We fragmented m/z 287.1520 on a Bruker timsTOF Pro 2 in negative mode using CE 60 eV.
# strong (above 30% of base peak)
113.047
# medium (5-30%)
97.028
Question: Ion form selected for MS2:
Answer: [M-H]-
Question: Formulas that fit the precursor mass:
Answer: C15H20N4O2 (+2.3 ppm), C15H28OS2 (+3.9 ppm), C9H22F2N4O4 (-5.7 ppm); 15 CHNOPSFCl formulas within 10 ppm
Question: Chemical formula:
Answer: C15H20N4O2
Question: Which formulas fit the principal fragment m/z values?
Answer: 113.047 C3H5N4O-
Question: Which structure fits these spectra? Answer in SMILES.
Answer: CC(C)CC(C(=O)NCc1n[nH]c(=O)[nH]1)c1ccccc1
